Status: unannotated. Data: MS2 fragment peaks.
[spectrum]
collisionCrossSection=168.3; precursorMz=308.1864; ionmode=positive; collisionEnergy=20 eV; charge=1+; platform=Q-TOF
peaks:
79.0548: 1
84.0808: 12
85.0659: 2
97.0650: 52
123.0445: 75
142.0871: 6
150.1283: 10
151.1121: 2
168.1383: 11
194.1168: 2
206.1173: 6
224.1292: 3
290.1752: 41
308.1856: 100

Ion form [M+H]+; neutral M computed as 308.1864 - 1.0073 = 307.1791.
Tolerance 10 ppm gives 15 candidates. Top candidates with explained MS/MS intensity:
C17H25NO4 +2.5 ppm, 100%
C15H22FN5O -5.6 ppm, 100%
C11H26N5O3P +5.9 ppm, 67%
C10H22FN7O3 +7.5 ppm, 67%
Parsimony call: C17H25NO4 (+2.5 ppm, RDBE 6) beats C15H22FN5O, which covers the fragments equally but needs more heteroatom kinds.
Taking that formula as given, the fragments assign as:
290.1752 C17H24NO3+, loss of water (H2O)
206.1173 C12H16NO2+, loss of C5H10O2
168.1383 C10H18NO+, loss of C7H8O3
150.1283 C10H16N+, loss of C7H10O4
142.0871 C7H12NO2+, loss of C10H14O2
123.0445 C7H7O2+, loss of C10H19NO2
97.0650 C6H9O+, loss of C11H17NO3
84.0808 C5H10N+, loss of C12H16O4
Fragments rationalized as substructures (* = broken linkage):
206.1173 *CN(CC(*)(C)C)C(=O)c1ccoc1CC
123.0445 *C(=O)c1ccoc1CC
97.0650 *c1ccoc1CC
Assigned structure c1cc(C(=O)N2CC(C)(C)OC3(CCCOC3)C2)c(CC)o1; molecular formula C17H25NO4.
